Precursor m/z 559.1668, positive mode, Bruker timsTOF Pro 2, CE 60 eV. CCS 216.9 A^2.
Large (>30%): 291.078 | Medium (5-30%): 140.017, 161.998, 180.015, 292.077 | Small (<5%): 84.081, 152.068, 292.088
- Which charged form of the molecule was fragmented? [2M+Na]+
- State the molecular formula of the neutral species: C12H16N2O3S
- For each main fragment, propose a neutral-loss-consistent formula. 161.998 C6H5NNaOS+, 152.068 C6H11NNaO2+, 140.017 C6H6NOS+
- SMILES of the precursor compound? CC1(C(=O)O)CCN(C(=O)CCc2cscn2)C1
